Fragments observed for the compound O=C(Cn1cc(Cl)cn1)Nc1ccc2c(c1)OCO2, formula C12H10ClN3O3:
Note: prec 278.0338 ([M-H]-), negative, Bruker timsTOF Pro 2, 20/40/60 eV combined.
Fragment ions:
78.036: 2 <C5H4N->
100.992: 55 <C3H2ClN2->
106.032: 2
115.007: 8 <C4H4ClN2->
132.010: 7 <C7H2NO2->
134.025: 46 <C7H4NO2->
136.040: 2 <C7H6NO2->
140.986: 3 <C5H2ClN2O->
148.040: 5 <C8H6NO2->
162.019: 5 <C8H4NO3->
187.051: 3
249.031: 12 <C11H8ClN3O2->
250.038: 14 <C11H9ClN3O2->
278.034: 100 <C12H9ClN3O3->
